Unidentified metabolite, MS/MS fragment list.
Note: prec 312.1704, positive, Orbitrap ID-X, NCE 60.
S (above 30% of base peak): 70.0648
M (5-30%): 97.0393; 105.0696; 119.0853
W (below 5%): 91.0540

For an [M+H]+ ion, the uncharged species has mass 312.1704 - 1.0073 = 311.1631 Da.
13 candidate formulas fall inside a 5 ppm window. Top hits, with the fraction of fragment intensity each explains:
C18H21N3O2 -0.8 ppm, 100%
C11H18FN9O +4.1 ppm, 100%
C15H22FN3O3 -4.5 ppm, 100%
Rather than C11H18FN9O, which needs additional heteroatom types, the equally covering C18H21N3O2 is selected (-0.8 ppm, RDBE 10).
Reading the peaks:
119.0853 C9H11+, loss of C9H11N3O2
105.0696 C8H9+, loss of C10H13N3O2
97.0393 C4H5N2O+, loss of C14H17NO
70.0648 C4H8N+, loss of C14H14N2O2; pyrrolinium (proline/pyrrolidine immonium)
Give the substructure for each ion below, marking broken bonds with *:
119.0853 *CCc1cccc(C)c1
105.0696 *Cc1cccc(C)c1
97.0393 *Oc1ncccn1
70.0648 *C1CCN(*)C1
Result: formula C18H21N3O2, SMILES n1cccnc1OC1CCN(C(=O)CCc2cccc(C)c2)C1
